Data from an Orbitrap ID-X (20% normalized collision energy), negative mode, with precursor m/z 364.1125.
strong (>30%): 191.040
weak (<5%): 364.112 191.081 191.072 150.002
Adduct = [M-H]-
Formula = C20H19N3O2S
Name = N-[4-({[5-(2-METHYLPHENYL)-1,3,4-OXADIAZOL-2-YL]METHYL}SULFANYL)PHENYL]CYCLOPROPANECARBOXAMIDE
Smiles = Cc1ccccc1-c1nnc(CSc2ccc(NC(=O)C3CC3)cc2)o1
